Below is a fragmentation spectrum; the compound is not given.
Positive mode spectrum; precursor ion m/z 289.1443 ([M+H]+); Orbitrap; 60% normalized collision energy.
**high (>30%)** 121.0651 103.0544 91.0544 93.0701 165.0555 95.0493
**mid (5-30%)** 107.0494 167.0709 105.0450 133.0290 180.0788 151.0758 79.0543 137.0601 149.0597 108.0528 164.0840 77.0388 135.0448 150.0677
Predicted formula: C17H20O4. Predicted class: Stilbenes. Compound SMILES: O(C)c1c(OC)cc(CCc2ccccc2O)cc1OC. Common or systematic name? Batatasin V.
